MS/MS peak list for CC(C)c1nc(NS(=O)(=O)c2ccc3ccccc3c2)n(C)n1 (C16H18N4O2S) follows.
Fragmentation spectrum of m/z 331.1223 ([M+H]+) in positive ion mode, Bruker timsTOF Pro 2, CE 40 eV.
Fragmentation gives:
112.0876 <99>
125.0830 <166>
127.0550 <208>
139.0987 <1000>
140.1062 <719>
175.0218 <45>
251.1298 <21>
267.1612 <22>
